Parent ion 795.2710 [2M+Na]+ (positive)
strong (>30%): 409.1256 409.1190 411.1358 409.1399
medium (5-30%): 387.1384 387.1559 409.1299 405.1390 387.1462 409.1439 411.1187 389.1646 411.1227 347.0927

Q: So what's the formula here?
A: C21H23ClN2O3
Q: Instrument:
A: Bruker timsTOF Pro 2
Q: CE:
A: 20 eV
Q: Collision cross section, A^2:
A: 273.9
